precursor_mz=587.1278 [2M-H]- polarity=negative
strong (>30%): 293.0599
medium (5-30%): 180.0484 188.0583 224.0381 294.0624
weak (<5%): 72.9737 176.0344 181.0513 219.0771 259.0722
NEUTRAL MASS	294.0674
FORMULA	C13H14N2O4S
FRAGMENTS	293.0599 C13H13N2O4S-
NAME	3-{[2-(4-oxo-1,3-thiazolidin-3-yl)acetamido]methyl}benzoic acid
SMILES	O=C(CN1CSCC1=O)NCc1cccc(C(=O)O)c1
INSTRUMENT	Bruker timsTOF Pro 2
COLLISION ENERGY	40 eV
CCS	248.5
